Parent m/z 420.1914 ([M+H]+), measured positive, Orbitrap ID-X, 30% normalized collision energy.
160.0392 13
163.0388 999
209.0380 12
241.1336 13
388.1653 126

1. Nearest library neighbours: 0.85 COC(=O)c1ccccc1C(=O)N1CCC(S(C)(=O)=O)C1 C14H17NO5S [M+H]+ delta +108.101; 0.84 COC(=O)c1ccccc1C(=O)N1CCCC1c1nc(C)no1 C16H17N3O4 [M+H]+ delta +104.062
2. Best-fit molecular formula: C24H25N3O4
3. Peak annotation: 388.1653 C23H22N3O3+; 163.0388 C9H7O3+
4. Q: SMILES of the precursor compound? COC(=O)c1ccccc1C(=O)N1CCCC(Cc2nc(-c3ccccc3C)no2)C1
